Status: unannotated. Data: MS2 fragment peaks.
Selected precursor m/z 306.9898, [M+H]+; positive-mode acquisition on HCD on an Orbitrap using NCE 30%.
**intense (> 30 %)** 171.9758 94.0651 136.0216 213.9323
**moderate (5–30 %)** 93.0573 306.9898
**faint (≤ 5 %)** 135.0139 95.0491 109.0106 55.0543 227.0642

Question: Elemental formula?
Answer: C13H11BrN2S
Question: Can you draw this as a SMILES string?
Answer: S=C(Nc1ccccc1)Nc1ccccc1Br
